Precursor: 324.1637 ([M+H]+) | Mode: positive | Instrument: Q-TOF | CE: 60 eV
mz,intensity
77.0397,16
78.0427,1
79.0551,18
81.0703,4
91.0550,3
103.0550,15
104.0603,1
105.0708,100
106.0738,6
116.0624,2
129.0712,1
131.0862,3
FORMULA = C17H25NO3S
SMILES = Cc1cccc(C2(CNC(=O)C(C)S(C)(=O)=O)CCCC2)c1
